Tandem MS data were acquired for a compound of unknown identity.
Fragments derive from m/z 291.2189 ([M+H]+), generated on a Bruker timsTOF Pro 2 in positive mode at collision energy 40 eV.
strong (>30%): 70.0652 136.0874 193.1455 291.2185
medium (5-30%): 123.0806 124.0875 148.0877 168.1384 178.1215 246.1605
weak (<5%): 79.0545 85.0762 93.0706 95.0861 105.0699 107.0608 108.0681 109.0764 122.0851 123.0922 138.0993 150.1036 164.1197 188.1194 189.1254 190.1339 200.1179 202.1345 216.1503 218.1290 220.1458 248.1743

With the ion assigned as [M+H]+, the free molecule has mass 291.2189 - 1.0073 = 290.2116.
10 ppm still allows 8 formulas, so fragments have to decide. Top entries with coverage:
C13H27FN4O2 -0.6 ppm, 25%
C14H31N2O2P -2.4 ppm, 48%
C16H26N4O +3.3 ppm, 99%
C9H23FN10 +8.6 ppm, 62%
m/z 220.1458 fits C16H26N4O (as C12H18N3O+) and rules out C9H23FN10.
Formula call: C16H26N4O | +3.3 ppm | RDBE 6
Fragment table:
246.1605 C14H20N3O+, loss of dimethylamine or ethylamine (C2H7N)
193.1455 C10H17N4+, loss of C6H10O
136.0874 C7H10N3+, loss of C9H17NO
124.0875 C6H10N3+, loss of C10H17NO
70.0652 C4H8N+, loss of C12H19N3O; pyrrolinium (proline/pyrrolidine immonium)
Bond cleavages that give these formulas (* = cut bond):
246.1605 *C1CN(c2cc(C)nc(C)n2)CC12CCOCC2
193.1455 *C(CN(*)c1cc(C)nc(C)n1)N(C)C
124.0875 *N(*)c1cc(C)nc(C)n1
70.0652 *CC(*)N(C)C
Pretty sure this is 2-(2,6-dimethylpyrimidin-4-yl)-N,N-dimethyl-8-oxa-2-azaspiro[4.5]decan-4-amine, C16H26N4O, SMILES Cc1cc(N2CC(N(C)C)C3(CCOCC3)C2)nc(C)n1.
